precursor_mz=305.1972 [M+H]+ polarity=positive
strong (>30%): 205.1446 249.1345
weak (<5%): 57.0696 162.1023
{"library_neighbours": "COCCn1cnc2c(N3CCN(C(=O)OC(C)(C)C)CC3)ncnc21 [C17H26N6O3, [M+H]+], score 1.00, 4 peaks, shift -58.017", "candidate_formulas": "C16H24N4O2 (0.0 ppm), C16H32OS2 (+1.5 ppm), C9H24N10S (-2.3 ppm), C13H25FN4O3 (-3.8 ppm), C11H24F4N4O (+4.3 ppm); 7 CHNOPSFCl formulas within 5 ppm", "formula": "C16H24N4O2", "groups": "carbamate, piperazine", "smiles": "CC(C)(C)OC(=O)N1CCN(c2ccc(C3CC3)nn2)CC1", "instrument": "Orbitrap ID-X", "collision_energy": "NCE 30%"}
